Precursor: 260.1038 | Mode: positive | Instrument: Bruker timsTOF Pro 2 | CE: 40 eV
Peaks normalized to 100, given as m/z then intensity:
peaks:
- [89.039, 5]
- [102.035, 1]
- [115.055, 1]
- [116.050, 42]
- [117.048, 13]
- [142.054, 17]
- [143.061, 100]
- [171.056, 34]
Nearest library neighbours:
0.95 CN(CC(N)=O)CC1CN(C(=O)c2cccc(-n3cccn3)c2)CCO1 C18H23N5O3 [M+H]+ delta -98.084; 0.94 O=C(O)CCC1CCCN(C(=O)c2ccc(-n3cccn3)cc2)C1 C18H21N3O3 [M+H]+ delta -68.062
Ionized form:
[M+H]+
Elemental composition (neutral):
C13H13N3O3
Give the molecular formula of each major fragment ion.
171.056 C10H7N2O+, 143.061 C9H7N2+, 142.054 C9H6N2+, 116.050 C8H6N+, 89.039 C7H5+
Loss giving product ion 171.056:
C3H7NO2
Can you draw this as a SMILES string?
CC(NC(=O)c1cccc(-n2cccn2)c1)C(=O)O
